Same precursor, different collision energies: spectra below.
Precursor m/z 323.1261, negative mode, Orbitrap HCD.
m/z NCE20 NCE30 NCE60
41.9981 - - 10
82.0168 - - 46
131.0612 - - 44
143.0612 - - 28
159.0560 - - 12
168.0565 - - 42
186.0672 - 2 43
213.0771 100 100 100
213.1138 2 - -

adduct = [M-H]-
fragments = 186.0672 C10H8N3O-; 168.0565 C10H6N3-; 159.0560 C9H7N2O-; 143.0612 C9H7N2-; 131.0612 C8H7N2-
formula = C16H16N6O2
smiles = Cc1noc(CCN2CC(O)=C(c3nc4ccccc4[nH]3)C2=N)n1
